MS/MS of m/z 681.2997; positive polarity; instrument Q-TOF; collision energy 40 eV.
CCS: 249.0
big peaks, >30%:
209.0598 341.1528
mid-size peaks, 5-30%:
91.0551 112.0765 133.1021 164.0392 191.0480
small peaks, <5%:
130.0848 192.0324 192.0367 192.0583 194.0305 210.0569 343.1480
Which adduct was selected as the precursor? [2M+H]+. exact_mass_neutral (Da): 340.1457. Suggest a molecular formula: C16H24N2O4S. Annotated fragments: 341.1528 C16H25N2O4S+; 191.0480 C6H11N2O3S+; 133.1021 C10H13+; 112.0765 C6H10NO+; 91.0551 C7H7+. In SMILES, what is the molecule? CCCC(NS(=O)(=O)N1CCC(C(=O)O)CC1)c1ccccc1. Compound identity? 1-[(1-phenylbutyl)sulfamoyl]piperidine-4-carboxylic acid.
